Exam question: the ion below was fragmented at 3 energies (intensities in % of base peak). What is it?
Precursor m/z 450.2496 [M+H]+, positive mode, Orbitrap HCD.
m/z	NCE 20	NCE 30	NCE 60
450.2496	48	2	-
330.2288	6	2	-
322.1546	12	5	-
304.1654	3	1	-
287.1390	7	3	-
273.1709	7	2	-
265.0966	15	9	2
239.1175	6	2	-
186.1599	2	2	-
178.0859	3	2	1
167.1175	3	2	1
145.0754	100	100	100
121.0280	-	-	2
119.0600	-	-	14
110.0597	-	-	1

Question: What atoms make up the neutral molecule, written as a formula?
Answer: C25H31N5O3
Question: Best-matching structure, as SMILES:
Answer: Cc1ccc2nc(COc3ccccc3C(=O)NCCCN3CCCC(C(N)=O)C3)cn2c1
